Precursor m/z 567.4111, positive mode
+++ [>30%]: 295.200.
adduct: [2M+Na]+
formula: C14H28N2O3
fragments: 295.200 C14H28N2NaO3+
instrument: Bruker timsTOF Pro 2
collision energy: 20 eV
ccs: 254.9
